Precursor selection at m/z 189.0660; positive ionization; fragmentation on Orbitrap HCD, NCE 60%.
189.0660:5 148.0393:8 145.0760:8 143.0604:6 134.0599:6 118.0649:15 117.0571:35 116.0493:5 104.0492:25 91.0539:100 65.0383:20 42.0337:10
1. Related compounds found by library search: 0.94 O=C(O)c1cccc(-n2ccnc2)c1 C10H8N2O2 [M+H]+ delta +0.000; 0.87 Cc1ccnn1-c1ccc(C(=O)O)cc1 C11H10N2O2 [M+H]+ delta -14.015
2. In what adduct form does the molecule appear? [M+H]+
3. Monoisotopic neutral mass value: 188.0586
4. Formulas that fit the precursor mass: C10H8N2O2 (+0.8 ppm), C7H12ClF3 (+4.0 ppm), C5H11F3N2S (-4.2 ppm)
5. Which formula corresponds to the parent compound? C10H8N2O2
6. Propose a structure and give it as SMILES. O=C(O)c1ccc(-n2ccnc2)cc1
7. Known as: 4-(1H-Imidazol-1-yl)benzoic acid
